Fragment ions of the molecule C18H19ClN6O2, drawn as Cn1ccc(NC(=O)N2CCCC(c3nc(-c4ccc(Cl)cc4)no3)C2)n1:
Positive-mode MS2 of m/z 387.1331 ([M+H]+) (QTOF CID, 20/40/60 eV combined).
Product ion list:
m/z 84.0814|0.179;96.0564|0.059;111.0002|0.052;112.0765|0.071;124.0513|1.000;151.0068|0.068;165.0223|0.066;179.0017|0.240;262.0750|0.058;264.0909|0.989;387.1341|0.093
